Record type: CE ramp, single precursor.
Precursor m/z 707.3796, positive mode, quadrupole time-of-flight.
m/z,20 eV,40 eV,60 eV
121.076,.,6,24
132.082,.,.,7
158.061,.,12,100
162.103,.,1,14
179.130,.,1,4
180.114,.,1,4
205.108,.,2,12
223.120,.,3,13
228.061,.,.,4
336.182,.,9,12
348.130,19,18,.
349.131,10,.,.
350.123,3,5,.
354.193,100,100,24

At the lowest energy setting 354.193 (C19H24N5O2+) is the base peak; at the highest, 158.061 (C10H8NO+) is.
Adduct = [2M+H]+
Fragments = 354.193 C19H24N5O2+, 336.182 C19H22N5O+, 223.120 C10H15N4O2+, 205.108 C10H13N4O+, 162.103 C9H12N3+, 158.061 C10H8NO+, 121.076 C7H9N2+
Formula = C19H23N5O2
Smiles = Cn1cnnc1C1CC(O)C(CNC(=O)c2cc3ccccc3n2C)C1
